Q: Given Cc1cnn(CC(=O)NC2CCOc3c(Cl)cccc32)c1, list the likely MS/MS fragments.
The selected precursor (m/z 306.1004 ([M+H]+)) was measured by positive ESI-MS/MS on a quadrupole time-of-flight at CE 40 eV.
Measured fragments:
139.0315 [100]
167.0264 [72]
103.0550 [62]
132.0577 [33]
95.0610 [16]
131.0494 [13]
77.0396 [7]
140.0831 [3]
